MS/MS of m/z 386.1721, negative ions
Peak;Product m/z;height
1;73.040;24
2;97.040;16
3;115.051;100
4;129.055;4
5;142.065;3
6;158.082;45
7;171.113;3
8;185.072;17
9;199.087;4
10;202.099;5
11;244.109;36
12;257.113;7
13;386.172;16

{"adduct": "[M-H]-", "candidate_formulas": "C20H25N3O5 (-0.1 ppm), C13H22FN9O4 (+3.9 ppm), C14H27F2N3O7 (-6.0 ppm), C20H25F4NO2 (-7.1 ppm); 79 CHNOPSFCl formulas within 10 ppm", "formula": "C20H25N3O5", "groups": "carboxylic acid; amide; benzene ring; indole", "smiles": "CC(=O)NC(Cc1c[nH]c2ccccc12)C(=O)NCC1(C(=O)O)CCOCC1", "instrument": "Bruker timsTOF Pro 2", "collision_energy": "40 eV", "ccs": "186.4"}
